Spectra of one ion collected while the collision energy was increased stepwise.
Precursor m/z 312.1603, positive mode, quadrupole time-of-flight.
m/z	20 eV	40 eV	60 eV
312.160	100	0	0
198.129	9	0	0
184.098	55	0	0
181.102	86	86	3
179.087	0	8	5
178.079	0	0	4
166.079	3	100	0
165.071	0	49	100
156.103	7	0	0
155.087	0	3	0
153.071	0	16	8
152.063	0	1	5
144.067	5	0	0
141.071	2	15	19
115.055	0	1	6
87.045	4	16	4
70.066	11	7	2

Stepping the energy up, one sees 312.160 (C19H22NO3+) lose its lead to 165.071 (C13H9+).
- Which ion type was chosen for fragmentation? [M+H]+
- What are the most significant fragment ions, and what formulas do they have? 184.098 C9H14NO3+, 181.102 C14H13+, 166.079 C13H10+, 165.071 C13H9+, 153.071 C12H9+, 141.071 C11H9+, 87.045 C4H7O2+, 70.066 C4H8N+
- Provide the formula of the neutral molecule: C19H21NO3
- Structural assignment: c1ccc2cccc(C3CCCN3C(=O)C3COCCO3)c2c1
